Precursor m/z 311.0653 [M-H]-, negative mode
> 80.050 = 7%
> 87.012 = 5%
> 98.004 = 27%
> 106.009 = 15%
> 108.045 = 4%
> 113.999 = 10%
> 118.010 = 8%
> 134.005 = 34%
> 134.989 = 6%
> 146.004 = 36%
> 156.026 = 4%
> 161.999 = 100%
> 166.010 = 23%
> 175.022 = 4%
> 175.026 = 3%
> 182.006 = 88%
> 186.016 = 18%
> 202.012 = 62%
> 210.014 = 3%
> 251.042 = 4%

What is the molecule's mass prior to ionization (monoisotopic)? 312.0722
Suggest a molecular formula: C14H11F3N2O3
Write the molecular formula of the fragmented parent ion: C14H10F3N2O3-
Top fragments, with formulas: 251.042 C12H6F3N2O-; 202.012 C8H3F3NO2-; 182.006 C8H2F2NO2-; 166.010 C8H2F2NO-; 161.999 C8HFNO2-; 134.005 C7HFNO-; 87.012 C6HN-; 80.050 C5H6N-
Detected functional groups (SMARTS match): amide; phenol; benzene ring; pyridine; trifluoromethyl
Can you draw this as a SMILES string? Cn1ccc(C(=O)Nc2cc(C(F)(F)F)ccc2O)cc1=O
MS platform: Bruker timsTOF Pro 2
Collision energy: 60 eV
Collision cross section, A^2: 166.0
